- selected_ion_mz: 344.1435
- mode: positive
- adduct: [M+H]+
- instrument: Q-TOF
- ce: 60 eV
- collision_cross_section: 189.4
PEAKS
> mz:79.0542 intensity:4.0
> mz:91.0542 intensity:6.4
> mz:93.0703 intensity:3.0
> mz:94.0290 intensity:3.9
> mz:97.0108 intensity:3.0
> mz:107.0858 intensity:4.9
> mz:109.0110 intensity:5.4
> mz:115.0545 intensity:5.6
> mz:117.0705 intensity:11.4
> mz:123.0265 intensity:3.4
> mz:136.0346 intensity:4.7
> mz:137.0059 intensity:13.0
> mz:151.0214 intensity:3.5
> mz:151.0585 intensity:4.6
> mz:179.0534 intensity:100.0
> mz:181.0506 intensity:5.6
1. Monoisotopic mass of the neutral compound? 343.1354
2. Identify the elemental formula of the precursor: C18H22N3O2S+
3. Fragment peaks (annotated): 179.0534 C10H11OS+; 151.0585 C9H11S+; 137.0059 C7H5OS+; 136.0346 C8H8S+; 109.0110 C6H5S+
4. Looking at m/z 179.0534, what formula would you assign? C10H11OS+
5. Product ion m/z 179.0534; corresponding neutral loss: C8H11N3O
6. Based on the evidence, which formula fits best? C18H21N3O2S
7. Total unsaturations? 10
8. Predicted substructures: amide, pyridine, thiophene
9. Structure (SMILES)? CC1CCc2sc(C(=O)Nc3ccnc(C(=O)N(C)C)c3)cc2C1
10. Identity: N,N-dimethyl-4-(5-methyl-4,5,6,7-tetrahydro-1-benzothiophene-2-amido)pyridine-2-carboxamide
